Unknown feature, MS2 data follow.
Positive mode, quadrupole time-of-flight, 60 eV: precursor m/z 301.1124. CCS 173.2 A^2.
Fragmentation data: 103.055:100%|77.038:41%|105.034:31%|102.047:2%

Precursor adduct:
[M+H]+
Based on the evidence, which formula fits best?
C15H16N4OS
Anyone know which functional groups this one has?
thioether; benzene ring
Assigned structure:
CCc1nnc(SCc2ncc(-c3ccccc3)o2)n1C
